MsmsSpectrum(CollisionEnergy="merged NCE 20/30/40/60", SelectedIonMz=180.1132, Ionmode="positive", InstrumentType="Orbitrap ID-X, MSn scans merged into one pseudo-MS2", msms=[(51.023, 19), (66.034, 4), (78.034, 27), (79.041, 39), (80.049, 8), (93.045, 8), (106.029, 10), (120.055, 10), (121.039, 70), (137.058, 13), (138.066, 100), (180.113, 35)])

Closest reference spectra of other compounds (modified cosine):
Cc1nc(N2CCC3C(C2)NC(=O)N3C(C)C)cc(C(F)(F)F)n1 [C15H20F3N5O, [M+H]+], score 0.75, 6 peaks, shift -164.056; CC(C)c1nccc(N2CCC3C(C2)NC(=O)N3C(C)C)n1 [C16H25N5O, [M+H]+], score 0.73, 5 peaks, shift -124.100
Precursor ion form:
[M+H]+
Calc. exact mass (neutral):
179.1059
What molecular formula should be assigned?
C9H13N3O
From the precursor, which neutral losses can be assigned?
C3H6 (propene) to 138.066
What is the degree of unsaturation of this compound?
5
What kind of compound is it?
Organoheterocyclic compounds > Pyridines and derivatives > Pyridinecarboxylic acids and derivatives
Moieties:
amide; pyridine
Inferred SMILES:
c1cnccc1C(=O)NNC(C)C
Identify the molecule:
iproniazid
